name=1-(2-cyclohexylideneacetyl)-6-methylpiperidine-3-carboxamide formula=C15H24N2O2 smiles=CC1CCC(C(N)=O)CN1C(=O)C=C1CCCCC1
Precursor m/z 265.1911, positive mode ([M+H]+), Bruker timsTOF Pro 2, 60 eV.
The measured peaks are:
98.097(100); 95.086(94); 79.055(48); 81.070(37); 77.039(36); 93.070(35); 81.034(31); 126.092(30)
Collision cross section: 164.2
